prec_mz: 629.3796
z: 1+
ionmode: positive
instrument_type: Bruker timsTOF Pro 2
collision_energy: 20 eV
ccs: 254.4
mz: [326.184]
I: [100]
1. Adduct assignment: [2M+Na]+
2. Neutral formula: C17H25N3O2
3. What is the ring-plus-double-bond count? 7
